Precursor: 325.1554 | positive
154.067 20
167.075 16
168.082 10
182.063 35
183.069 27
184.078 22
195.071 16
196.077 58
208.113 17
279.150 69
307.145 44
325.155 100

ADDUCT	[M+H]+
NEUTRAL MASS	324.1474
FORMULA	C19H20N2O3
FRAGMENTS	307.145 C19H19N2O2+, 279.150 C18H19N2O+, 184.078 C12H10NO+, 183.069 C12H9NO+, 182.063 C12H8NO+
NAME	5-[2-(2-phenylethyl)pyrrolidine-1-carbonyl]pyridine-2-carboxylic acid
SMILES	O=C(O)c1ccc(C(=O)N2CCCC2CCc2ccccc2)cn1
INSTRUMENT	Bruker timsTOF Pro 2
COLLISION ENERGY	20/40/60 eV combined
CCS	173.4
